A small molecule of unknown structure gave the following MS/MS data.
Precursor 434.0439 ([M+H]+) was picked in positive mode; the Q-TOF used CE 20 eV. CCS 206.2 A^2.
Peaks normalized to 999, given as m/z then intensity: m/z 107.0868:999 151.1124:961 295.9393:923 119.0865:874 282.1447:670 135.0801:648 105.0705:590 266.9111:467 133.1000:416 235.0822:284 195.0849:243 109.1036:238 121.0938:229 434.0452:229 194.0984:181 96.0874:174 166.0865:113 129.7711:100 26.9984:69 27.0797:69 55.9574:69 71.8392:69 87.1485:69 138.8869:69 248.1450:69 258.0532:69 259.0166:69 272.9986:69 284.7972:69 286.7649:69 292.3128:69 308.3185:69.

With [M+H]+ as the ion type, we get M = 434.0439 - 1.0073 = 433.0366.
Allowing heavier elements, C17H21BrFNO4S fits at +1.7 ppm (RDBE 7).
How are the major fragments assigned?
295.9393 C8H8BrFNO3S+, loss of C9H14O
135.0801 C9H11O+, loss of C8H11BrFNO3S
133.1000 C10H13+, loss of C7H9BrFNO4S
Fragmentation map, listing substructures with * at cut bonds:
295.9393 *CN(*)S(=O)(=O)c1cc(F)c(Br)cc1OC
135.0801 *C(C1CC1)C1(*)CCOCC1
In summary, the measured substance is COc1cc(Br)c(F)cc1S(=O)(=O)N1CC2(CCOCC2)C1C1CC1, of composition C17H21BrFNO4S.
